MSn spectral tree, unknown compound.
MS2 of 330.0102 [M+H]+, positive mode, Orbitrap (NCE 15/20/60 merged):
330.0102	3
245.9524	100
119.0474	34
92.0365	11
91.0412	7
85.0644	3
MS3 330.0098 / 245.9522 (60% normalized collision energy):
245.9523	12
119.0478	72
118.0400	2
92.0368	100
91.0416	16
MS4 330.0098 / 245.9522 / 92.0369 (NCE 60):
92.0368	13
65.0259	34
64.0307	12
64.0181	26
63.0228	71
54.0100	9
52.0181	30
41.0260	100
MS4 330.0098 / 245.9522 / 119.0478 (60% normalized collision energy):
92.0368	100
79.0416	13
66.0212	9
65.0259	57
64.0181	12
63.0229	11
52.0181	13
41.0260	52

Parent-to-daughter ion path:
C11H13IN3O+, minus C5H8O gives C6H5IN3+, minus I gives C6H5N3+
formula	C11H12IN3O
smiles	Ic1nn(C2CCCCO2)c2cccnc12
